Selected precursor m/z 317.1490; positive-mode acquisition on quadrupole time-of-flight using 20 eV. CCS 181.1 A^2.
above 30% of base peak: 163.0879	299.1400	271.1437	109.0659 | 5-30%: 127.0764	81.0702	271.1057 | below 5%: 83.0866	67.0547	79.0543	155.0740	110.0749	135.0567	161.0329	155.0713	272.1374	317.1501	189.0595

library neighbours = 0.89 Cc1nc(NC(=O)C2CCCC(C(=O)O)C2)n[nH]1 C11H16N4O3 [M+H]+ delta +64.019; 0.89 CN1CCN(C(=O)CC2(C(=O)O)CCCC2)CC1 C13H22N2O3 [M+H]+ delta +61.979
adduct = [M+H]+
candidate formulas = C17H20N2O4 (-1.8 ppm), C18H21FN2S (+2.5 ppm), C15H25FN2S2 (-8.2 ppm); 46 CHNOPSFCl formulas within 10 ppm
formula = C17H20N2O4
fragments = 299.1400 C17H19N2O3+, 271.1437 C16H19N2O2+, 163.0879 C9H11N2O+
neutral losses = H2O (water) to 299.1400; CH2O2 (formic acid (or H2O + CO)) to 271.1437
smiles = CCOc1ccc(C#N)cc1NC(=O)CC1(C(=O)O)CCCC1
